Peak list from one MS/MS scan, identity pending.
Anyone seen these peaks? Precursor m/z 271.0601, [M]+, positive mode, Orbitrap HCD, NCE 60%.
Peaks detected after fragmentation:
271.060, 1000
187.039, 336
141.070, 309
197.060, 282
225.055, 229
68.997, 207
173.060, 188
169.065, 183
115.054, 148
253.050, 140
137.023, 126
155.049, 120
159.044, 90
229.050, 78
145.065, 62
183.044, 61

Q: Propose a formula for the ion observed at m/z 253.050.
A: C15H9O4+
Q: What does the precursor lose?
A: H2O (water) to 253.050
Q: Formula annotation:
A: C15H11O5+
Q: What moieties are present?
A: phenol, benzene ring
Q: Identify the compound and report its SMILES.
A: Oc1cc(O)c2ccc(-c3ccc(O)c(O)c3)[o+]c2c1
Q: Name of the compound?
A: Luteolinidin
Q: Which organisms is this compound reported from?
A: Themeda triandra, Sinningia cardinalis and others
